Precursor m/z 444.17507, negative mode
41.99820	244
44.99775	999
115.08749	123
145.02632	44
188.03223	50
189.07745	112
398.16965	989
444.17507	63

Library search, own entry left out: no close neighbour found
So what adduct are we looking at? [M+HCOO]-
Monoisotopic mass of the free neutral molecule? 399.1770
Formula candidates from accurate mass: C19H24F3N3O3 (-0.3 ppm), C15H28F6NO2P (+1.7 ppm), C13H29N5O7S (-4.8 ppm); 50 CHNOPSFCl formulas within 5 ppm
Composition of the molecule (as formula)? C19H24F3N3O3
Substructure-indicative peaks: 41.99820 = cyanate
Tentative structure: CC(C)N(CC(N)=O)C(=O)C1CCN(C(=O)c2ccc(C(F)(F)F)cc2)CC1
Which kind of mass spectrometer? Orbitrap ID-X
CE: NCE 15/20/60 merged
